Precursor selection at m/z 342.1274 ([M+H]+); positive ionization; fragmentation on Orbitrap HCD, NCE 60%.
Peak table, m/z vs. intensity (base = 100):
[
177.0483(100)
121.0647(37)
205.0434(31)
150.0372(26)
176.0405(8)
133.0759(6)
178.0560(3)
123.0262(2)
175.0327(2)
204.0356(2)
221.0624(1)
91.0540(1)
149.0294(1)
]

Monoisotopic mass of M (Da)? 341.1198. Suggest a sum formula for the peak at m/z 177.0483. C9H9N2S+. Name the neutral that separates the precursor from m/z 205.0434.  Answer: C8H11NO. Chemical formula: C18H19N3O2S. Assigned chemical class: Thienopyridines. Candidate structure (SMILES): COc1ccc(CNC(=O)c2sc3nc(C)cc(C)c3c2N)cc1.
